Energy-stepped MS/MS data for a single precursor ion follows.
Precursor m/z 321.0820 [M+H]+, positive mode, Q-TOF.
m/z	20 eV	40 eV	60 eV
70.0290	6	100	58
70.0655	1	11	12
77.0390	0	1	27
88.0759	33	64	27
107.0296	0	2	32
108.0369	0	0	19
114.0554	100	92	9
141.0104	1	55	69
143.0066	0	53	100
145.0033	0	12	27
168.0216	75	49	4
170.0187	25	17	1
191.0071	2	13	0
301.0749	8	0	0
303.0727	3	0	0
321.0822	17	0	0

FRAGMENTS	191.0071 C8H6ClF2O+; 168.0216 C8H7ClNO+; 114.0554 C5H8NO2+; 88.0759 C4H10NO+; 77.0390 C6H5+; 70.0655 C4H8N+; 70.0290 C3H4NO+
FORMULA	C13H15ClF2N2O3
SMILES	O=C(NCc1cc(Cl)ccc1OC(F)F)N1CCOCC1
